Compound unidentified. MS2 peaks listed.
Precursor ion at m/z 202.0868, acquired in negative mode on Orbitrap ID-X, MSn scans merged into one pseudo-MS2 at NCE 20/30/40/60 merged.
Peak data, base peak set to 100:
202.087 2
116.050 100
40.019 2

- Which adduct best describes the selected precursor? [M-H]-
- Empirical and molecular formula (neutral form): C12H13NO2
- Does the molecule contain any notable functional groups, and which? carboxylic acid; benzene ring; indole
- Structure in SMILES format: CC(Cn1ccc2ccccc21)C(=O)O
- So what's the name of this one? 3-(1H-Indol-1-yl)-2-methylpropanoic acid
